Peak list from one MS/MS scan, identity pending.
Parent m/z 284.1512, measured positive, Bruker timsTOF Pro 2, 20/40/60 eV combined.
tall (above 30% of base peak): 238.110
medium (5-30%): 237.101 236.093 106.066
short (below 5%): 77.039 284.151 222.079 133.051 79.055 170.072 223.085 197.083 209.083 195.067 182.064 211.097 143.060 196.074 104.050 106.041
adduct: [M+H]+
neutral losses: C2H6O (ethanol) to 238.110
formula: C15H17N5O
smiles: CCOCc1cccc(Nc2ncnc3c2ncn3C)c1
